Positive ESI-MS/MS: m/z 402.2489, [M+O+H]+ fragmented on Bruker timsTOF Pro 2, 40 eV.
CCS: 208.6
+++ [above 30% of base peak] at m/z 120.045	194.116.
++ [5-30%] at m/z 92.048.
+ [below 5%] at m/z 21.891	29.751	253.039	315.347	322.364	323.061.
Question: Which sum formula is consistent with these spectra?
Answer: C21H31N5O2
Question: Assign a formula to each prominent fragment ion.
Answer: 120.045 C7H6NO+; 92.048 C6H6N+
Question: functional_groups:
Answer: amide; tertiary amine
Question: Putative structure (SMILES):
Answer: Cc1cc(C(=O)N2CCCN(Cc3noc(C4CC4)n3)CC2)c(C)n1C(C)C
